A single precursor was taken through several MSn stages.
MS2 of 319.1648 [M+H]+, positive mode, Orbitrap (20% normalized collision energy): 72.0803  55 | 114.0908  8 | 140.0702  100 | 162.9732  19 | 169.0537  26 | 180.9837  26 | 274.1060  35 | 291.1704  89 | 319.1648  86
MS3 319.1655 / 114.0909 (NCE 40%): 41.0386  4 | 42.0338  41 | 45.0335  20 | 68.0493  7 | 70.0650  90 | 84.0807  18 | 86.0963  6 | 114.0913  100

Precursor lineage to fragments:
C17H23N2O4+, minus C11H11NO3 gives C6H12NO+
{"formula": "C17H22N2O4", "smiles": "C1(=O)CC(N2CCOCC2)C(=O)N1c1ccccc1OCCC"}
